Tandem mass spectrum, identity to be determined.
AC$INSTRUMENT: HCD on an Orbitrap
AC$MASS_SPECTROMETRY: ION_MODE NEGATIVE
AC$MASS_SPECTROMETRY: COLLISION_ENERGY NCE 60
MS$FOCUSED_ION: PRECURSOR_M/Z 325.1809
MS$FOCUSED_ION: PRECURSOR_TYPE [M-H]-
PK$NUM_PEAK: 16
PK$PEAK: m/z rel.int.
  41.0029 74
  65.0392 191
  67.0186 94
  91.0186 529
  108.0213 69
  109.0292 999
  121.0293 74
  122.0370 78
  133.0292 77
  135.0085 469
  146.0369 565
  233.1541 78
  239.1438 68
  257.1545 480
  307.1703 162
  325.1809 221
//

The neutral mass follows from [M-H]- as 325.1809 + 1.0073 = 326.1882 Da.
15 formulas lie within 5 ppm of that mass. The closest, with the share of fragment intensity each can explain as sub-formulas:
C21H26O3 -0.1 ppm, 100%
C15H27N4O2P +3.1 ppm, 84%
C18H27FO4 -3.6 ppm, 86%
C14H23FN6O2 +4.7 ppm, 84%
Scoring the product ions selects C21H26O3 (mass error -0.1 ppm, RDBE 9).
Proposed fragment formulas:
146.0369 C9H6O2-, loss of C12H19O
135.0085 C7H3O3-, loss of C14H22
109.0292 C6H5O2-, loss of C15H20O
91.0186 C6H3O-, loss of C15H22O2
65.0392 C5H5-, loss of C16H20O3
Which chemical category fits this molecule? Organic oxygen compounds / Organooxygen compounds
The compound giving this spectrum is Malabaricone a, C21H26O3, SMILES O=C(CCCCCCCCc1ccccc1)c1c(O)cccc1O.
